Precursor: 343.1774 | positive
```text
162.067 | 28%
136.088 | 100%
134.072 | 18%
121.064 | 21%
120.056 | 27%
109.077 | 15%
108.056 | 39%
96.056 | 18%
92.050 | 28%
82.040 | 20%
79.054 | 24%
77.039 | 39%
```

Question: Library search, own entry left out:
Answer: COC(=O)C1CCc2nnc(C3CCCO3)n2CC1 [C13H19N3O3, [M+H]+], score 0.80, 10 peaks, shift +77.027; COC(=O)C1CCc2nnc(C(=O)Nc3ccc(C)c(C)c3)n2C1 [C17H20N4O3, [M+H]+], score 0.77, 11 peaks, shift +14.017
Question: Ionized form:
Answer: [M+H]+
Question: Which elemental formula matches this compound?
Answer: C18H22N4O3
Question: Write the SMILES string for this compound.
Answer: COC(=O)C1CCc2nnc(C(=O)Nc3ccc(C)c(C)c3)n2CC1
Question: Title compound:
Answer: methyl 3-[(3,4-dimethylphenyl)carbamoyl]-5H,6H,7H,8H,9H-[1,2,4]triazolo[4,3-a]azepine-7-carboxylate
Question: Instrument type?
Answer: Bruker timsTOF Pro 2
Question: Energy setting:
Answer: 60 eV
Question: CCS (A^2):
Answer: 190.7
